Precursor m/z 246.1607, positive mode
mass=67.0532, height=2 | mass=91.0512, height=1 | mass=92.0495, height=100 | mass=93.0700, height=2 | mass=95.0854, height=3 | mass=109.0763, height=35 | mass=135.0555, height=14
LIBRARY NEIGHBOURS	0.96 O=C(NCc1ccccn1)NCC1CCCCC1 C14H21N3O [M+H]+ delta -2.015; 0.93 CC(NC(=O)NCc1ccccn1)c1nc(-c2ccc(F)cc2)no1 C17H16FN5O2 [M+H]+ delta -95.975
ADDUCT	[M+H-H2O]+
FORMULA	C14H21N3O2
FRAGMENTS	135.0555 C7H7N2O+; 109.0763 C6H9N2+; 92.0495 C6H6N+
GROUPS	alcohol; urea; pyridine
NAME	3-[(1-hydroxycyclohexyl)methyl]-1-[(pyridin-2-yl)methyl]urea
SMILES	OC1(CNC(=O)NCc2ccccn2)CCCCC1
INSTRUMENT	Bruker timsTOF Pro 2
COLLISION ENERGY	40 eV
CCS	156.5
